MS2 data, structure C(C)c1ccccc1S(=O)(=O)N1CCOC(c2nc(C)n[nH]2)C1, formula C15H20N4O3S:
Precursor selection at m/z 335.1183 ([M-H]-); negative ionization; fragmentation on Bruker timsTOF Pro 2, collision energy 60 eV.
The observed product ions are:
{96.0560 [100] (C4H6N3-) | 105.0709 [7] (C8H9-) | 108.0560 [14] (C5H6N3-) | 110.0343 [47] (C4H4N3O-) | 118.0647 [2] | 121.0521 [5] (C5H5N4-) | 121.0642 [3] | 137.0833 [15] (C6H9N4-) | 167.0922 [7] (C7H11N4O-) | 169.0284 [2]}
